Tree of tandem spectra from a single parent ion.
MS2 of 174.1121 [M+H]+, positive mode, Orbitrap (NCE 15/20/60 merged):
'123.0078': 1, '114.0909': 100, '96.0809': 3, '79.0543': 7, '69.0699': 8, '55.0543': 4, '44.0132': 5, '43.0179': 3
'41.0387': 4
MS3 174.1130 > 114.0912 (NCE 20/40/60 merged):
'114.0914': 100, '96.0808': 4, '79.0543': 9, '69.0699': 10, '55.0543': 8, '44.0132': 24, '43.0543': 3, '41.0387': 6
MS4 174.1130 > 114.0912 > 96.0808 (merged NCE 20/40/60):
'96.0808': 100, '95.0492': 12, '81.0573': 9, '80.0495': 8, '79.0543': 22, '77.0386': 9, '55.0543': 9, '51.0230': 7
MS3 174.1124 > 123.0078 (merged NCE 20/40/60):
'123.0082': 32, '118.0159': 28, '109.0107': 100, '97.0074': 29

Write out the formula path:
C8H16NO3+ -(C2H4O2)-> C6H12NO+ -(H2O)-> C6H10N+
C8H16NO3+ -(C2H13N)-> C6H3O3+
1. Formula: C8H15NO3
2. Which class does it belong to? Fatty Acyls / Fatty acids and conjugates
3. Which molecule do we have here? 6-Acetamidohexanoic acid
4. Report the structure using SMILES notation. O=C(O)CCCCCNC(C)=O
